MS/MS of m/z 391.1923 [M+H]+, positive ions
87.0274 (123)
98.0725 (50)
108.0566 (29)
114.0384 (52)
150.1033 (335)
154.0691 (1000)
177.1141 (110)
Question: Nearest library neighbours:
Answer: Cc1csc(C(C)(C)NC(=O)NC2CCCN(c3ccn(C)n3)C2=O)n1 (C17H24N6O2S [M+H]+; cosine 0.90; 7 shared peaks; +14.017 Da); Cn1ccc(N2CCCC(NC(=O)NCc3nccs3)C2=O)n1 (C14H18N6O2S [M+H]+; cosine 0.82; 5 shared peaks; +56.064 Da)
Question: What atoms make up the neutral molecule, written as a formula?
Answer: C18H26N6O2S
Question: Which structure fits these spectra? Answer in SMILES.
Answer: c1cn(C)nc1N1CCCC(NC(=O)NC(C)(C)c2nc(C)c(C)s2)C1=O
Question: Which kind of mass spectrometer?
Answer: Bruker timsTOF Pro 2
Question: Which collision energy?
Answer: 60 eV
Question: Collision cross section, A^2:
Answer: 197.3
